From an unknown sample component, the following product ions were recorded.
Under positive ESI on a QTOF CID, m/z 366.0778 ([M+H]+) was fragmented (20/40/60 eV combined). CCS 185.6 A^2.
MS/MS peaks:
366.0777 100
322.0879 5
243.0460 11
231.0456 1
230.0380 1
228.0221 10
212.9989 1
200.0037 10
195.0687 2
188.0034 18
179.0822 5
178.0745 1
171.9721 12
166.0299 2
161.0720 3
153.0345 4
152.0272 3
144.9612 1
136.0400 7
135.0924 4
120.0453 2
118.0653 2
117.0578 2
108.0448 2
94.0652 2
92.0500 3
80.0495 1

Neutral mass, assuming [M+H]+: 366.0778 - 1.0073 = 365.0705 Da.
Neutral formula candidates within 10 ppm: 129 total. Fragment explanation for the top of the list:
C13H12FN7O3S -0.3 ppm, 100%
C12H14ClF2N5O4 +0.8 ppm, 100%
C11H14F2N5O5P +1.3 ppm, 100%
C17H17Cl2N3O2 +2.0 ppm, 100%
Tied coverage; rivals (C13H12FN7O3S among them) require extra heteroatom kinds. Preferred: C17H17Cl2N3O2, +2.0 ppm, RDBE 10.
Identify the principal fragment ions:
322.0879 C16H18Cl2N3+, loss of carbon dioxide (CO2)
243.0460 C11H13Cl2N2+, loss of C6H5NO2
200.0037 C9H8Cl2N+, loss of C8H10N2O2
188.0034 C8H8Cl2N+, loss of C9H10N2O2
179.0822 C9H11N2O2+, loss of C8H7Cl2N
171.9721 C7H4Cl2N+, loss of C10H14N2O2
136.0400 C7H6NO2+, loss of C10H12Cl2N2
135.0924 C8H11N2+, loss of C9H7Cl2NO2
92.0500 C6H6N+, loss of C11H12Cl2N2O2
Assign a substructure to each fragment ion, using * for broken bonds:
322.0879 *c1cccnc1CN1CCN(c2ccc(Cl)cc2Cl)CC1
243.0460 *CN1CCN(c2ccc(Cl)cc2Cl)CC1
136.0400 *Cc1ncccc1C(=O)O
92.0500 *Cc1ncccc1*
Compound: O=C(O)c1cccnc1CN1CCN(c2ccc(Cl)cc2Cl)CC1; Formula: C17H17Cl2N3O2
